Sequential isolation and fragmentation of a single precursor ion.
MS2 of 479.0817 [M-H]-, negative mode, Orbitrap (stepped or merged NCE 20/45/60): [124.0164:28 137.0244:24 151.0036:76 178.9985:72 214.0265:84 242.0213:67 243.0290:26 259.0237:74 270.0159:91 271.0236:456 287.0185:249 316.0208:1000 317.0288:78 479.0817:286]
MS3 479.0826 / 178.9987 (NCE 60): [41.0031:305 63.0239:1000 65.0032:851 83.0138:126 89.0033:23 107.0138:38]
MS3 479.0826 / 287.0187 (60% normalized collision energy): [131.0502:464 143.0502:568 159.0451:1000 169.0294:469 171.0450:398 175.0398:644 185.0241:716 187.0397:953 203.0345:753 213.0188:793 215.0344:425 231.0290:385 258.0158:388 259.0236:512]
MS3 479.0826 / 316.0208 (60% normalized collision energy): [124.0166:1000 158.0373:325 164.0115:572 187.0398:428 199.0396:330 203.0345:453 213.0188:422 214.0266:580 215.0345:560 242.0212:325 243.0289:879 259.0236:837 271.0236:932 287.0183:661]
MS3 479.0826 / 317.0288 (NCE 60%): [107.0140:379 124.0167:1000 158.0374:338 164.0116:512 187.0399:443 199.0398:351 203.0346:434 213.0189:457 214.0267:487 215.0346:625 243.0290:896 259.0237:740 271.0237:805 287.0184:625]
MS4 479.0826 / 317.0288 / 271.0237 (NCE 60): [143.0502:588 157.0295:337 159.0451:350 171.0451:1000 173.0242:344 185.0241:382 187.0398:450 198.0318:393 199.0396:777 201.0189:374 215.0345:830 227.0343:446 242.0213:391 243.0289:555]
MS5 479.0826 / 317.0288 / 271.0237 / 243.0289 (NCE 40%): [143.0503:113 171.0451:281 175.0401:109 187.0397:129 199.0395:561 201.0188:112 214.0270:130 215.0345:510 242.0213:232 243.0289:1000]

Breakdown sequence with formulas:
C21H19O13-, minus C7H12O6 gives C14H7O7-
C21H19O13-, minus C6H11O5 gives C15H8O8-
C21H19O13-, minus C6H10O5 gives C15H9O8-, minus CH2O2 gives C14H7O6-, minus CO gives C13H7O5-
What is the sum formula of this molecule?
C21H20O13
What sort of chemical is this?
Phenylpropanoids and polyketides > Flavonoids > Flavonoid glycosides
NP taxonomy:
Shikimates and Phenylpropanoids / Flavonoids
Structure, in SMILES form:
Oc1cc(-c2oc3cc(O)cc(O)c3c(=O)c2OC2OC(CO)C(O)C(O)C2O)cc(O)c1O
Identify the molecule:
myricetin-3-O-hexoside
Which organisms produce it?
Betula pubescens, Betula pendula, Vitis vinifera, Trifolium repens and 57 more
